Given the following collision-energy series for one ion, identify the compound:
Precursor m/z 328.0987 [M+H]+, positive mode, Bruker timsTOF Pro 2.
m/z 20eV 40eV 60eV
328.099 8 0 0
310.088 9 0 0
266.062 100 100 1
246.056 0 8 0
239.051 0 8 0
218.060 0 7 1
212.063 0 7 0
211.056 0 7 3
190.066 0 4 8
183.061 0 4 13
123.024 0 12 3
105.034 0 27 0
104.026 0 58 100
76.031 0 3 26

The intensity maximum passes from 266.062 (C16H9FNO2+) at low energy to 104.026 (C7H4O+) at high energy.
1. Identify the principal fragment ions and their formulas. 266.062 C16H9FNO2+; 105.034 C7H5O+; 104.026 C7H4O+; 76.031 C6H4+
2. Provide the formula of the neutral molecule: C18H14FNO4
3. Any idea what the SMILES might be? c1cccc(F)c1-c1cnc(-c2ccccc2C(=O)OCCO)o1
